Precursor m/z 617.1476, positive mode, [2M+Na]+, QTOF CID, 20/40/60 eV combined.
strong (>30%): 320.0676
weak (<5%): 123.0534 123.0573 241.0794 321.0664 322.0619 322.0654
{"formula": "C12H15N3O4S", "fragments": "320.0676 C12H15N3NaO4S+, 123.0534 C4H8N2NaO+", "rdbe": "7", "smiles": "CS(=O)(=O)Nc1ccccc1C(=O)NC1CNC(=O)C1"}
